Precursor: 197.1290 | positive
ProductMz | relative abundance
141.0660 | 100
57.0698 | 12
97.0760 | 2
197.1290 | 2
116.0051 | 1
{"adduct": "[M+H]+", "neutral_mass": "196.1212", "formula": "C10H16N2O2", "fragments": "141.0660 C6H9N2O2+; 57.0698 C4H9+", "smiles": "Cc1nn(C(C)(C)C)c(C)c1C(=O)O", "instrument": "Orbitrap ID-X", "collision_energy": "20% (normalized)"}
